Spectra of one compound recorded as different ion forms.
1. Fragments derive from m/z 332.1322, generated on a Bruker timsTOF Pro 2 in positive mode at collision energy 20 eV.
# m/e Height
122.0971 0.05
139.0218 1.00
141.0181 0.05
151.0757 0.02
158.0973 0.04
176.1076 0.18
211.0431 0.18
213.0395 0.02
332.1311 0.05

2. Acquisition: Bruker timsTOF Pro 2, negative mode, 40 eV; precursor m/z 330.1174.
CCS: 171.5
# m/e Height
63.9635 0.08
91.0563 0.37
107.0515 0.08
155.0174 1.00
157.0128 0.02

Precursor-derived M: 331.1249 from 332.1322 as [M+H]+; 331.1247 from 330.1174 as [M-H]-.
1. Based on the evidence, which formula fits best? C18H21NO3S
2. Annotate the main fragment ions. from the [M-H]- precursor, 155.0174 C7H7O2S-, 91.0563 C7H7-, 63.9635 O2S-
3. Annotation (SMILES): CCc1ccccc1NC(=O)CCS(=O)(=O)c1ccc(C)cc1
